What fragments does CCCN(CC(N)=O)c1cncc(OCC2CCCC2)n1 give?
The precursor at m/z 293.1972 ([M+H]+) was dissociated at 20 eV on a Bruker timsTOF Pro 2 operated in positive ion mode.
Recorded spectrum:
# 5 to 30%
166.0979 / 211.1197
# over 30%
194.0930 / 293.1977
CCS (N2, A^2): 176.2
